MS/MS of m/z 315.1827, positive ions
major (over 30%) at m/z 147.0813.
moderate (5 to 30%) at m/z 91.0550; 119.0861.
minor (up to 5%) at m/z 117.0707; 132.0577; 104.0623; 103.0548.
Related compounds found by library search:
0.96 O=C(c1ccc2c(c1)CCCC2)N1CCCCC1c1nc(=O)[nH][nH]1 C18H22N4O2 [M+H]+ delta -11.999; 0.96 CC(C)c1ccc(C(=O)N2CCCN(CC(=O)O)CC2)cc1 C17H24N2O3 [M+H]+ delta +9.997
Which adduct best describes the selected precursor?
[M+H]+
Which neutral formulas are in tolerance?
C10H22N10S (+1.5 ppm), C16H27ClN2O2 (-2.2 ppm), C17H22N4O2 (+3.7 ppm), C12H22F4N4O (+7.8 ppm), C12H20F2N8 (-7.9 ppm); 26 CHNOPSFCl formulas within 10 ppm
Predicted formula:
C17H22N4O2
Annotated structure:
c1cc(C(C)C)ccc1C(=O)N1CCC(c2nnc(N)o2)CC1
Instrument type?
Bruker timsTOF Pro 2
Collision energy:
40 eV
Collision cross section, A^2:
180.9
